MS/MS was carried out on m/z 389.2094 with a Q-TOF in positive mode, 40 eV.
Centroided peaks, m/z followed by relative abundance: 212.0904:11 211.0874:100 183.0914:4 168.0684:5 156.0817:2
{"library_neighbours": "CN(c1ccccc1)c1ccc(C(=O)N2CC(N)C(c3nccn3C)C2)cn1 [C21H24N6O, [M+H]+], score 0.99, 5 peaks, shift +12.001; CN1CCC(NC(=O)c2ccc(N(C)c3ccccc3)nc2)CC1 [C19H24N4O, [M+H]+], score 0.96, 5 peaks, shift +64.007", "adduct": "[M+H]+", "candidate_formulas": "C22H24N6O (+2.5 ppm), C16H26F2N6O3 (-3.4 ppm), C22H32N2S2 (+3.7 ppm), C12H30F2N8S2 (+4.7 ppm), C16H28F4N2O4 (+9.3 ppm); 76 CHNOPSFCl formulas within 10 ppm", "formula": "C22H24N6O", "fragments": "211.0874 C13H11N2O+, 183.0914 C12H11N2+, 168.0684 C11H8N2+", "smiles": "CN(c1ccccc1)c1ccc(C(=O)NC2CCN(c3cccnn3)CC2)cn1"}
